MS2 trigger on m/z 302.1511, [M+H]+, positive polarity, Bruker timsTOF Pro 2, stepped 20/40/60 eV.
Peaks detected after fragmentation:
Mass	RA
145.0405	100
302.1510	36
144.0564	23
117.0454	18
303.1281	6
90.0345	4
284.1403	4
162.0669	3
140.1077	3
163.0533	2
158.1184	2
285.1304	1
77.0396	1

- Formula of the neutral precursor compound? C16H19N3O3
- Which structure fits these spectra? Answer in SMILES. O=C(NC1CC(O)C12CCOCC2)c1c[nH]c2cccnc12
- What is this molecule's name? N-[(1R,3R)-3-hydroxy-7-oxaspiro[3.5]nonan-1-yl]-1H-pyrrolo[3,2-b]pyridine-3-carboxamide
